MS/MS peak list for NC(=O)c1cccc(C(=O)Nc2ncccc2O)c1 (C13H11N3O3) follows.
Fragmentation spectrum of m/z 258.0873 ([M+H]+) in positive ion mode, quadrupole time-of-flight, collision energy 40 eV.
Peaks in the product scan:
<peaks>
65.0385 0.031
75.0230 0.158 (C6H3+)
92.0499 0.725 (C6H6N+)
93.0322 0.022
94.0290 0.255 (C5H4NO+)
103.0182 0.488 (C7H3O+)
112.0397 0.083
120.0450 0.618 (C7H6NO+)
130.0665 0.021
148.0398 1.000 (C8H6NO2+)
186.0564 0.027
</peaks>
Ion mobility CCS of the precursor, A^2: 159.4
